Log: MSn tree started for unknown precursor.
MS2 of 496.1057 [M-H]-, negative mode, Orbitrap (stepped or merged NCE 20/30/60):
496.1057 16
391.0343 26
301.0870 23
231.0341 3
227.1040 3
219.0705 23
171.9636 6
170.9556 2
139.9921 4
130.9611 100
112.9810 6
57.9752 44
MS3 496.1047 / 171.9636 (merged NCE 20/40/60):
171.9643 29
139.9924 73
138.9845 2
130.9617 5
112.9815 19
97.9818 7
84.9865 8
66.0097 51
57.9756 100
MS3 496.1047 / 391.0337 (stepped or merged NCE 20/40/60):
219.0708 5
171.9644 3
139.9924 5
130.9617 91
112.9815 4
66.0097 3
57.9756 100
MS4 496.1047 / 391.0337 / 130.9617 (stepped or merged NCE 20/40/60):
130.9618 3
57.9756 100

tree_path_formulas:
C22H22N7OS3-, minus C18H20N4S gives C4H2N3OS2-
C22H22N7OS3-, minus C8H9 gives C14H13N7OS3-, minus C12H12N4OS gives C2HN3S2-
- Write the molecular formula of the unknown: C22H23N7OS3
- SMILES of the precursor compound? S(CC(=O)Nc1nnc(SCc2cccc(C)c2)s1)c1nnc(-c2ccc(N)cc2)n1CC
